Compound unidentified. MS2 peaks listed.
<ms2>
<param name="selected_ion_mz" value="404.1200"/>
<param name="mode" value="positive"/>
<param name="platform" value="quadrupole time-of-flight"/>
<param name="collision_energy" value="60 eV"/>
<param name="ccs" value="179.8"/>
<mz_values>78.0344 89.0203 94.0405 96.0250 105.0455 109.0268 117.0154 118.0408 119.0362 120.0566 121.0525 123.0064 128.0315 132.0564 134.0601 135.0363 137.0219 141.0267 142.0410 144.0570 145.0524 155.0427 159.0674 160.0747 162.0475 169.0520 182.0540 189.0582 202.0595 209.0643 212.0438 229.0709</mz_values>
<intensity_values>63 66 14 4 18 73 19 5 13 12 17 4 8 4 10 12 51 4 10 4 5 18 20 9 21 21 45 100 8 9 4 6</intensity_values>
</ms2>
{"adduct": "[M+H]+", "formula": "C16H12F3N9O", "smiles": "FC(F)(F)C1(c2nc(-c3ccccn3)no2)CCN(c2nccn3nnnc23)C1"}
